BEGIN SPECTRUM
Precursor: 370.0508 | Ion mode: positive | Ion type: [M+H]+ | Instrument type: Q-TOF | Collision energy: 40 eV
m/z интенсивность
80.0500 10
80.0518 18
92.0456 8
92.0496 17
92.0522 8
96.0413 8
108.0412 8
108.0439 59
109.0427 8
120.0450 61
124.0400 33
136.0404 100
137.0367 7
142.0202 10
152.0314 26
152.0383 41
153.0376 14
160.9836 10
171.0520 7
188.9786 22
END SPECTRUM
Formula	C16H16ClNO5S
Smiles	CCOc1cc(C)c(Cl)cc1S(=O)(=O)Nc1cccc(C(=O)O)c1
